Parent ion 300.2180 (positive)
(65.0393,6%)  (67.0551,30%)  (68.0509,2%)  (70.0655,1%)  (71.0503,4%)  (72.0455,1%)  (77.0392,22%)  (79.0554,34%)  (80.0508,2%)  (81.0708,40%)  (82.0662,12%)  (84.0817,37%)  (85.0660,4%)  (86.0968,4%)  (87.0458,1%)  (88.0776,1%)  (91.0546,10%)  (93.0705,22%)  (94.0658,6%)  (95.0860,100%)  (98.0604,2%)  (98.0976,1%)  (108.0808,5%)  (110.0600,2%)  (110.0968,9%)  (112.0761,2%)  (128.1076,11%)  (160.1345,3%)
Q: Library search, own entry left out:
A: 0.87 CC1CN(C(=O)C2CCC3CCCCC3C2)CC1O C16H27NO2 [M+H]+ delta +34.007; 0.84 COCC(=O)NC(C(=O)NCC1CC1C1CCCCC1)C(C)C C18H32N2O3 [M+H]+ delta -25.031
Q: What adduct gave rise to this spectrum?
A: [M+H]+
Q: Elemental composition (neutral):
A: C16H29NO4
Q: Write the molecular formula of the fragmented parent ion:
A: C16H30NO4+
Q: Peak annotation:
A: 95.0860 C7H11+, 84.0817 C5H10N+, 81.0708 C6H9+
Q: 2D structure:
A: COCC1CN(C(=O)CC2(O)CCCCC2)CC(C)(C)O1
Q: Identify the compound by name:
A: 2-(1-hydroxycyclohexyl)-1-[6-(methoxymethyl)-2,2-dimethylmorpholin-4-yl]ethan-1-one
Q: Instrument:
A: Bruker timsTOF Pro 2
Q: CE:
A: 60 eV
